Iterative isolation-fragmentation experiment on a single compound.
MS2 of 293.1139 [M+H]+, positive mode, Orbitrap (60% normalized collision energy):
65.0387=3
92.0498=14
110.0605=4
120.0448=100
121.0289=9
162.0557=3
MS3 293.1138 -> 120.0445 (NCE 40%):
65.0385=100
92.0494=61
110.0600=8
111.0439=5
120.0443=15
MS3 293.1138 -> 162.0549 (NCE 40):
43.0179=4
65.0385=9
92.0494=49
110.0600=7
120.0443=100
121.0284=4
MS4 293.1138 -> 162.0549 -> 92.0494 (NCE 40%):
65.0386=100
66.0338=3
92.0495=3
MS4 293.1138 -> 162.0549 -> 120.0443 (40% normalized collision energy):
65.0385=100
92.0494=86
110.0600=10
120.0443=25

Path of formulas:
C14H17N2O5+ -(C7H11NO4)-> C7H6NO+
C14H17N2O5+ -(C5H9NO3)-> C9H8NO2+ -(C3H2O2)-> C6H6N+
C14H17N2O5+ -(C5H9NO3)-> C9H8NO2+ -(C2H2O)-> C7H6NO+
Q: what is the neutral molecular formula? C14H16N2O5
What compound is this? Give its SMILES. O=C(O)C1CN(C(=O)c2ccc(NC(C)=O)cc2)CCO1
